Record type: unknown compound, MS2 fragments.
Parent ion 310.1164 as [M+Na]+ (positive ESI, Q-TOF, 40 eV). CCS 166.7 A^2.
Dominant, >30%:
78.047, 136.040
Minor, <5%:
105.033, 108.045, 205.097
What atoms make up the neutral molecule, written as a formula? C15H17N3O3
Connectivity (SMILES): Cc1cc(CN(Cc2ccccc2[N+](=O)[O-])C2CC2)no1
